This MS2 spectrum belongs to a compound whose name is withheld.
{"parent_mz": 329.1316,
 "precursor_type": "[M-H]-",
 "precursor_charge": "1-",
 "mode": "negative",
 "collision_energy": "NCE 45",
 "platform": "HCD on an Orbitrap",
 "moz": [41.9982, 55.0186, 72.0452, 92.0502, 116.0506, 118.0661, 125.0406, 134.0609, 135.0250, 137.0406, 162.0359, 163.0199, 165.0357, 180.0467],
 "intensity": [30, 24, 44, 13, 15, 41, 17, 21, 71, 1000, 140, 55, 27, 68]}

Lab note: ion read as [M-H]-, so M = 329.1316 + 1.0073 = 330.1389 Da.
formula_candidates=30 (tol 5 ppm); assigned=C18H19FN2O3; error=+2.7 ppm; rdbe=10
Sub-formulas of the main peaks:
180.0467 C9H7FNO2-, loss of C9H11NO
163.0199 C9H4FO2-, loss of C9H14N2O
162.0359 C9H5FNO-, loss of C9H13NO2
137.0406 C8H6FO-, loss of C10H12N2O2
135.0250 C8H4FO-, loss of C10H14N2O2
118.0661 C8H8N-, loss of C10H10FNO3
72.0452 C3H6NO-, loss of C15H12FNO2
Product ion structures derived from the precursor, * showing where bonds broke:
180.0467 *NC(=O)C1Cc2cc(F)ccc2O1
163.0199 *C(=O)C1Cc2cc(F)ccc2O1
137.0406 *C1Cc2cc(F)ccc2O1
135.0250 *C1Cc2cc(F)ccc2O1
Structure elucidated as c1(CC(CO)CNC(=O)C2Cc3cc(F)ccc3O2)cccnc1; its formula is C18H19FN2O3.
